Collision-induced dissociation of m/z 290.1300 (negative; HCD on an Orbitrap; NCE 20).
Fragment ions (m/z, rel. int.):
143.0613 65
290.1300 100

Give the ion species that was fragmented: [M-H]-. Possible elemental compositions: C18H17N3O (+0.4 ppm), C12H22ClF4N (-1.4 ppm), C7H20ClF2N7O (-4.5 ppm); 9 CHNOPSFCl formulas within 5 ppm. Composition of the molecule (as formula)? C18H17N3O. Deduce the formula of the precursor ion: C18H16N3O-. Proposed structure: n1ccccc1CCCC(=O)Nc1cnc2ccccc2c1. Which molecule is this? 4-(pyridin-2-yl)-N-(quinolin-3-yl)butanamide.
